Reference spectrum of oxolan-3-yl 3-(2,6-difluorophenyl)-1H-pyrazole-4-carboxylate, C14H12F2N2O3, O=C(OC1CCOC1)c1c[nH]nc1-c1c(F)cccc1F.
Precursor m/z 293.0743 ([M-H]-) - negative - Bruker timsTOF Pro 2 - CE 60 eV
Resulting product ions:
peak_mz|intensity
65.015|7
65.999|61
93.015|32
109.009|13
110.018|6
111.024|20
113.021|20
129.014|13
130.021|32
132.025|9
136.020|28
149.019|5
150.030|27
151.037|44
159.036|12
179.043|100
202.019|7
203.026|24
CCS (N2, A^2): 162.3
